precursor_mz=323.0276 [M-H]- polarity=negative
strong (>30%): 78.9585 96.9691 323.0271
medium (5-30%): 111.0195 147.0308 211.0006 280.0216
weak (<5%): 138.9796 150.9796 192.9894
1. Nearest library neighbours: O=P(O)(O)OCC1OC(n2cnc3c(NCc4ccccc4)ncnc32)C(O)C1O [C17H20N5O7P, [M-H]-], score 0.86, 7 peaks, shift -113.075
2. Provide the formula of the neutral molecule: C9H13N2O9P
3. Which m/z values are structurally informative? 96.9691 = dihydrogen phosphate, 78.9585 = metaphosphate
4. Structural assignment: P(=O)(O)(O)OCC1OC(n2ccc(=O)[nH]c2=O)C(O)C1O
5. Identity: Uridine 5'-monophosphate
6. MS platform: Orbitrap ID-X
7. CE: NCE 20%
